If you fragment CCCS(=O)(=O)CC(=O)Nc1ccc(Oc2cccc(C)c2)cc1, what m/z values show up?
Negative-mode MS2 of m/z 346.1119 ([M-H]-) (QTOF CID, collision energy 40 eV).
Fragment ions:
mz,intensity
63.9623,8
77.9778,3
78.9861,100
121.0328,19
147.0121,7
